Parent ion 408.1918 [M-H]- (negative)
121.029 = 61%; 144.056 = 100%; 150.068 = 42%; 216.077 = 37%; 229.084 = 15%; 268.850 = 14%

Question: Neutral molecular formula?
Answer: C23H27N3O4
Question: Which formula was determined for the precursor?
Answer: C23H26N3O4-
Question: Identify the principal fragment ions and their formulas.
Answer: 229.084 C12H11N3O2-, 216.077 C11H10N3O2-, 144.056 C8H6N3-
Question: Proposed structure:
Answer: CCOC(=O)c1nc(NCCc2ccc(OCC)c(OCC)c2)c2ccccc2n1
Question: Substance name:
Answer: ethyl 4-{[2-(3,4-diethoxyphenyl)ethyl]amino}quinazoline-2-carboxylate
Question: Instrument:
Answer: Orbitrap ID-X
Question: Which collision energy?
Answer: NCE 45%
